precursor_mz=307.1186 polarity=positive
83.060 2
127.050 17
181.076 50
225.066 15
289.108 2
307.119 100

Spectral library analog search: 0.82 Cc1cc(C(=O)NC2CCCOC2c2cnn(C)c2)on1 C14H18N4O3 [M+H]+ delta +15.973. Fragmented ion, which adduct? [M+H]+. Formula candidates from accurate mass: C9H18N6O4S (+1.0 ppm), C17H14N4O2 (-1.2 ppm), C8H20ClFN4O5 (+2.3 ppm), C14H15FN4O3 (-4.9 ppm); 25 CHNOPSFCl formulas within 5 ppm. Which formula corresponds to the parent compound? C17H14N4O2. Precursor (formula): C17H15N4O2+. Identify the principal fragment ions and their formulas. 225.066 C13H9N2O2+; 181.076 C12H9N2+. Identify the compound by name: N-{4-[(1-methyl-1H-imidazol-2-yl)carbonyl]phenyl}pyridine-2-carboxamide. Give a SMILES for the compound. Cn1ccnc1C(=O)c1ccc(NC(=O)c2ccccn2)cc1. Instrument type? Orbitrap ID-X. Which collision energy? NCE 20%.
